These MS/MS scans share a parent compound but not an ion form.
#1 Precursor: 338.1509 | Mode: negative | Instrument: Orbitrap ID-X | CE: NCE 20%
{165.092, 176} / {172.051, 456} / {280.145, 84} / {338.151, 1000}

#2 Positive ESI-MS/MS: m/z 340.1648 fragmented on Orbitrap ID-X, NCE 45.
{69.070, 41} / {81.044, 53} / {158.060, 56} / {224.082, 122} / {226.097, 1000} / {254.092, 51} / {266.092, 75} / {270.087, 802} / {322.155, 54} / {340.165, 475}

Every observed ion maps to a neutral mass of 339.1582 from 338.1509 as [M-H]-; 339.1575 from 340.1648 as [M+H]+.
Q: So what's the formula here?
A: C19H21N3O3
Q: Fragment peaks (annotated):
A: from the [M-H]- precursor, 280.145 C17H18N3O-
Q: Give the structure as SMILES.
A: Cc1cc(-c2ccc(OCCC(C)C)cc2)nc2cc(C(=O)O)nn12
